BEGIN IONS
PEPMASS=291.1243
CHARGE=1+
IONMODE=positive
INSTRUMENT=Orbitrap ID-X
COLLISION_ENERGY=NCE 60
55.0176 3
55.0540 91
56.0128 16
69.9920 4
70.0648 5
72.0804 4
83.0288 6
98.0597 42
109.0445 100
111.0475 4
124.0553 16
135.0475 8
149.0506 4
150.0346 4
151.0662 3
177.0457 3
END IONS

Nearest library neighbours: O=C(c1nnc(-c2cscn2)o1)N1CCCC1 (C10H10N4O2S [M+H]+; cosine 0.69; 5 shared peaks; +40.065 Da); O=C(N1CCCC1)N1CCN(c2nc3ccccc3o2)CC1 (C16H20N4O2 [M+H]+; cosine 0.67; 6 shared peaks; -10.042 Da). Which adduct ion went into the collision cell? [M+H]+. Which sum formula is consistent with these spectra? C14H15FN4O2. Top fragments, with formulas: 151.0662 C8H8FN2+; 149.0506 C8H6FN2+; 109.0445 C7H6F+; 98.0597 C5H8NO+; 72.0804 C4H10N+; 70.0648 C4H8N+; 56.0128 C2H2NO+; 55.0540 C4H7+. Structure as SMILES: O=C(Nc1nc(Cc2ccc(F)cc2)no1)N1CCCC1. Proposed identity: N-{3-[(4-fluorophenyl)methyl]-1,2,4-oxadiazol-5-yl}pyrrolidine-1-carboxamide.
